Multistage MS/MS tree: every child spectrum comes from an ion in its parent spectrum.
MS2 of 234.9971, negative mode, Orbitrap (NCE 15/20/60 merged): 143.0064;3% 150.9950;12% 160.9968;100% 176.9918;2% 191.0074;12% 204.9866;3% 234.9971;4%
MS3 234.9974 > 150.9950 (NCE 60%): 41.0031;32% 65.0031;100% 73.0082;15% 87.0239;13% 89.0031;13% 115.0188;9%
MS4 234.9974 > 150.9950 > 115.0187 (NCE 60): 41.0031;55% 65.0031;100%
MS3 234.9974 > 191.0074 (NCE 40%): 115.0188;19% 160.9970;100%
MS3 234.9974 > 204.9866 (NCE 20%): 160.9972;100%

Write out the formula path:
C9H6ClF2O3- -(CH2F2O2)-> C8H4ClO- -(ClH)-> C8H3O-
C9H6ClF2O3- -(CO2)-> C8H6ClF2O-
C9H6ClF2O3- -(CH2O)-> C8H4ClF2O2-
Q: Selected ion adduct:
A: [M-H]-
Q: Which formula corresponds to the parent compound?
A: C9H7ClF2O3
Q: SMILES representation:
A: O=C(O)C(F)(F)c1cc(Cl)ccc1OC
